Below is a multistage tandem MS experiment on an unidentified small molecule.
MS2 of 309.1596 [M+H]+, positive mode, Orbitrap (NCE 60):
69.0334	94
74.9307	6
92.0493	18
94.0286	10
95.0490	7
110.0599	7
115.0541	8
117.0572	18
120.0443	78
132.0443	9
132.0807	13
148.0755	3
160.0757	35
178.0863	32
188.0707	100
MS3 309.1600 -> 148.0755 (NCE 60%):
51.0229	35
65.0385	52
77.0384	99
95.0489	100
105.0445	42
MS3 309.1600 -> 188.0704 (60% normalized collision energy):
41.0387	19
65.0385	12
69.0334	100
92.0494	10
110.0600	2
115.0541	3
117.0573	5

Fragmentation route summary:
C19H21N2O2+ -(C10H11NO)-> C9H10NO+
C19H21N2O2+ -(C8H11N)-> C11H10NO2+
Which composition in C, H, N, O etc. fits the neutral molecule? C19H20N2O2. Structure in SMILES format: CCN(C(=O)c1cccc(NC(=O)C2CC2)c1)c1ccccc1.
